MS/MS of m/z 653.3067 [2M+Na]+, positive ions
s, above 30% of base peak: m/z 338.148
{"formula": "C17H21N3O3", "instrument": "Bruker timsTOF Pro 2", "collision_energy": "stepped 20/40/60 eV", "ccs": "264.9"}
